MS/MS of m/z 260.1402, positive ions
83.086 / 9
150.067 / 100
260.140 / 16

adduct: [M+H]+
neutral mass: 259.1321
candidate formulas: C6H19ClFN7O (+2.2 ppm), C14H17N3O2 (+3.3 ppm), C9H17F4N3O (+8.3 ppm), C7H14FN9O (+9.2 ppm); 13 CHNOPSFCl formulas within 10 ppm
formula: C14H17N3O2
rdbe: 8
smiles: O=C1CN(C(=O)C2CCCCC2)c2ccncc2N1
instrument: Bruker timsTOF Pro 2
collision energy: 20 eV
ccs: 165.1
